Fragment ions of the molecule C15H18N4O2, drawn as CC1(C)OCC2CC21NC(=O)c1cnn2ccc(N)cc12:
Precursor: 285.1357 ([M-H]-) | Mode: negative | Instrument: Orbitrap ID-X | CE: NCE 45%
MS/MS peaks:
	41.998 3 CNO-
	91.030 3
	131.048 10 C7H5N3-
	132.056 100 C7H6N3-
	158.035 17 C8H4N3O-
	185.046 5 C9H5N4O-
	285.136 3
